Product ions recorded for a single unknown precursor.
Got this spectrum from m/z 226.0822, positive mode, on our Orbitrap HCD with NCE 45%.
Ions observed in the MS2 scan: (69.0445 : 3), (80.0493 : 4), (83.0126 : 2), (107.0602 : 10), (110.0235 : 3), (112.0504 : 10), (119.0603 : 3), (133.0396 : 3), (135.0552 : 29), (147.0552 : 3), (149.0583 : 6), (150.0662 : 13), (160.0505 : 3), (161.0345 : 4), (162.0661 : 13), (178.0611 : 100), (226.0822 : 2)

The [M+H]+ assignment implies a neutral mass of 226.0822 - 1.0073 = 225.0749 Da.
Formula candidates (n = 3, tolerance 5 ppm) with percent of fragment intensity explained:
C9H11N3O4 -0.1 ppm, 97%
C7H13F2N3OS +0.8 ppm, 9%
C9H17ClFNS -2.2 ppm, 0%
m/z 178.0611: C8H8N3O2+ (C9H11N3O4); unassigned (C7H13F2N3OS).
Formula C9H11N3O4 matches the most product ion signal (-0.1 ppm, 6 rings plus double bonds).
Fragment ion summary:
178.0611 C8H8N3O2+, loss of CH4O2
162.0661 C8H8N3O+, loss of CH4O3
161.0345 C8H5N2O2+, loss of CH7NO2
150.0662 C7H8N3O+, loss of C2H4O3
149.0583 C7H7N3O+, loss of C2H5O3
135.0552 C7H7N2O+, loss of C2H5NO3
112.0504 C4H6N3O+, loss of C5H6O3
Portions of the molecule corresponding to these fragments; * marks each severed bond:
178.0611 *C1OC2C(Oc3nc(=N)ccn32)C1*
112.0504 *Oc1nc(=N)ccn1*
Solution: Ancitabine (C9H11N3O4), SMILES N=c1ccn2c(n1)OC1C(O)C(CO)OC12.
Which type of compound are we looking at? Organooxygen compounds / Ethers
